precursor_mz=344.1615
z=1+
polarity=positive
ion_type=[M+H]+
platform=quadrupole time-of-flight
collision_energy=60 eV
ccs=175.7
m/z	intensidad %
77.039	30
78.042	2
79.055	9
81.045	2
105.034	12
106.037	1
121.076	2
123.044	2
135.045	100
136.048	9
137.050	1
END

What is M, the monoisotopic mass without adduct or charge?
343.1532
Which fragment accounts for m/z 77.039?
C6H5+
What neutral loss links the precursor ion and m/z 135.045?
C10H15N3O2
Composition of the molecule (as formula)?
C18H21N3O4
How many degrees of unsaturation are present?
10
Please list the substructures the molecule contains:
amide; benzene ring; pyrazole
Translate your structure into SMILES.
CN(Cc1ccc2c(c1)OCO2)C(=O)C1CCCOC1c1cn[nH]c1
